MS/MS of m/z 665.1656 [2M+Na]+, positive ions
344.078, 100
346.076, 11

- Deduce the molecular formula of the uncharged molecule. C15H16ClN3O3
- Deduce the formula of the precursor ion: C30H32Cl2N6NaO6+
- MS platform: Bruker timsTOF Pro 2
- CE: stepped 20/40/60 eV
- Collision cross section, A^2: 230.0
